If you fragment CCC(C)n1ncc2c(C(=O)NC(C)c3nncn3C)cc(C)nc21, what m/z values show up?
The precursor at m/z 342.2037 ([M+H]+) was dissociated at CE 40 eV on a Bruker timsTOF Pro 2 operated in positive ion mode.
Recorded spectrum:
strong (>30%): 110.0715 [C5H8N3+] 188.1187 [C11H14N3+] 216.1138 [C12H14N3O+]
medium (5-30%): 84.0557 [C3H6N3+] 132.0559 [C7H6N3+] 134.0712 [C7H8N3+] 175.0981 [C9H11N4+] 203.0929 [C10H11N4O+]
CCS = 194.0
